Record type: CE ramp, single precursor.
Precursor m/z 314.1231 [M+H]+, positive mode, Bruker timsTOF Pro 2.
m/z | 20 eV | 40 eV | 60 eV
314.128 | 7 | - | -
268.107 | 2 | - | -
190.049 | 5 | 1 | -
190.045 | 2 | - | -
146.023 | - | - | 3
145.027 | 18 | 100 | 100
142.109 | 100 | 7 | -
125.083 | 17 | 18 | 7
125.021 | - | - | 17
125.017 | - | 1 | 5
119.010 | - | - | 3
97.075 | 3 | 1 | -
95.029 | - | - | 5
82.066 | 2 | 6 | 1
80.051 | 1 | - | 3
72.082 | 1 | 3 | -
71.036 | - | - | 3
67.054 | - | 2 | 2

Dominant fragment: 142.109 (C5H12N5+) at low energy, 145.027 (C7H4F3+) at high energy.
FRAGMENTS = 145.027 C7H4F3+; 142.109 C5H12N5+
FORMULA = C13H14F3N5O
NAME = N-[1-(1H-1,2,3,4-tetrazol-5-yl)butyl]-2-(2,4,5-trifluorophenyl)acetamide
SMILES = CCCC(NC(=O)Cc1cc(F)c(F)cc1F)c1nnn[nH]1
